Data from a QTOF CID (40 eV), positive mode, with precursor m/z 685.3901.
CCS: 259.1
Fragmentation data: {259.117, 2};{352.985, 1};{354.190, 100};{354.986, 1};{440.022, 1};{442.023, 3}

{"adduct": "[2M+Na]+", "neutral_mass": "331.2008", "formula": "C17H25N5O2", "smiles": "Cc1ccc(C(=O)NC2CCCCC2Cc2n[nH]c(=O)n2C)n1C"}
